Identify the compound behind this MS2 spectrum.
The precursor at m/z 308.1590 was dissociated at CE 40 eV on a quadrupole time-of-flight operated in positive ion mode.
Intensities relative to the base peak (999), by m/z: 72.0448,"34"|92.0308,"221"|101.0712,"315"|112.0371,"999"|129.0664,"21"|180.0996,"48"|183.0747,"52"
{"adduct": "[M+H]+", "formula": "C13H20F3N3O2", "smiles": "O=C1CN(C(=O)CN(CC2CCC2)CC(F)(F)F)CCN1"}
